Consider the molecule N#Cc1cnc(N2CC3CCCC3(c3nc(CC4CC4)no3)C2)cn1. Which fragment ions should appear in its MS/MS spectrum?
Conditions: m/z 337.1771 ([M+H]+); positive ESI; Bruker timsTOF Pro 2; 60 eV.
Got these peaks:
m/z:77.0391, h:100.0; m/z:133.0512, h:88.4; m/z:91.0547, h:82.3; m/z:79.0546, h:62.0; m/z:81.0704, h:61.2; m/z:104.0248, h:52.9; m/z:106.0405, h:50.8; m/z:93.0703, h:39.0; m/z:183.0670, h:24.7; m/z:171.0668, h:23.3;
m/z:77.0140, h:20.3; m/z:159.0668, h:15.4; m/z:80.0513, h:15.0; m/z:157.0515, h:12.5; m/z:121.0513, h:12.4; m/z:125.0713, h:9.0
CCS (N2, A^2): 182.8
